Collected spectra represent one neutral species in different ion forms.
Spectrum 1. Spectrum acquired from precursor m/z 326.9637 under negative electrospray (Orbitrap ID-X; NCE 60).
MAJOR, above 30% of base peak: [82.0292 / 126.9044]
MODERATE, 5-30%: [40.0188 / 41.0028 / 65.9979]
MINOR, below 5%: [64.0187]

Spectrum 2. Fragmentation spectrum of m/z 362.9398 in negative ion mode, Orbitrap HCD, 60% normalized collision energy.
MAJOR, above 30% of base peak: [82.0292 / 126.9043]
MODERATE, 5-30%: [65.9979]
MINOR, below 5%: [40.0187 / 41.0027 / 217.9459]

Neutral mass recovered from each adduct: 327.9710 from 326.9637 as [M-H]-; 327.9704 from 362.9398 as [M+Cl]-.
- Give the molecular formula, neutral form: C11H9IN2O2
- For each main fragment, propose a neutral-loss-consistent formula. from the [M+Cl]- precursor, 82.0292 C4H4NO-, 65.9979 C3NO-
- Putative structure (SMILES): Cc1oncc1C(=O)Nc1ccc(I)cc1
